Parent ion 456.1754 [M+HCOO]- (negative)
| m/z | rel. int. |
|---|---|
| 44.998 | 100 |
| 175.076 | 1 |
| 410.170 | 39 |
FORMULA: C20H24F3N3O3
NEUTRAL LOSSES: CH2O2 (formic acid from the adduct) to 410.170
RDBE: 9
GROUPS: amide; benzene ring; pyrazole; trifluoromethyl
SMILES: Cc1c(CCC(=O)NC2(c3cccc(OC(F)(F)F)c3)CCOCC2)cnn1C
NAME: 3-(1,5-dimethyl-1H-pyrazol-4-yl)-N-{4-[3-(trifluoromethoxy)phenyl]oxan-4-yl}propanamide
INSTRUMENT: Orbitrap ID-X
COLLISION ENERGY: NCE 20%
